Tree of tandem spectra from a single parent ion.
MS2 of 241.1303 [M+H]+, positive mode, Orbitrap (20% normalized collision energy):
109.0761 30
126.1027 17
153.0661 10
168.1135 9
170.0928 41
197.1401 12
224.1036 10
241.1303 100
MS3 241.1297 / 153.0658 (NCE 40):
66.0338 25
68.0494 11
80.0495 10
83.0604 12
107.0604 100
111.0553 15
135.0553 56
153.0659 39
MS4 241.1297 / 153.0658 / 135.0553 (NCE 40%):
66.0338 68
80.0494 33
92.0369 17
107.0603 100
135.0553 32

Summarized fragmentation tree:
C10H17N4O3+, minus C3H8N2O gives C7H9N2O2+, minus H2O gives C7H7N2O+
1. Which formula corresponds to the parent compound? C10H16N4O3
2. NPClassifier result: Amino acids and Peptides > Small peptides > Dipeptides
3. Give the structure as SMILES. Cn1cncc1CC(NC(=O)CCN)C(=O)O
4. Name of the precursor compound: Anserine
